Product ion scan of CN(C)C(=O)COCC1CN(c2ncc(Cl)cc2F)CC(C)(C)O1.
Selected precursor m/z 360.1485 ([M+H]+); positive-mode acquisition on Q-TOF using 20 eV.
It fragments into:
{288.0915, 100.0},{360.1491, 62.7},{185.0282, 9.0},{342.1388, 6.7},{142.0870, 5.4},{86.0611, 4.9},{257.0862, 3.9},{130.0870, 2.7}
CCS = 177.8
